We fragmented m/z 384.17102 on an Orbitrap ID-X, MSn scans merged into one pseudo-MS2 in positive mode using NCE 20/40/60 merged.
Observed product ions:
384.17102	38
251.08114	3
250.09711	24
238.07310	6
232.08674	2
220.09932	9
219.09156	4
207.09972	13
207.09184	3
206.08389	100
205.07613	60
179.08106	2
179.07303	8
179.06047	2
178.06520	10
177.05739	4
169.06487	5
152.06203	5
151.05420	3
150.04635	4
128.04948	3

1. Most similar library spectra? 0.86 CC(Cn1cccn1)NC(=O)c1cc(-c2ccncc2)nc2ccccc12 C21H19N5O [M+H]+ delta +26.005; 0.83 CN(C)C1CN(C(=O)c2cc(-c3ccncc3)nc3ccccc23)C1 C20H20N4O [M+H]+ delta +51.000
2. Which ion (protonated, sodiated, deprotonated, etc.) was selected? [M+H]+
3. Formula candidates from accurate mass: C24H21N3O2 (+1.0 ppm), C11H20F3N9O3 (-1.0 ppm), C14H27FN3O6P (+4.2 ppm); 42 CHNOPSFCl formulas within 5 ppm
4. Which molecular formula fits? C24H21N3O2
5. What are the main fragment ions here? 250.09711 C15H12N3O+, 206.08389 C14H10N2+, 205.07613 C14H9N2+
6. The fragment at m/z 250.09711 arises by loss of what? C9H10O
7. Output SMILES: c1cccc(CC(CO)NC(=O)c2cc(-c3ccncc3)nc3ccccc23)c1
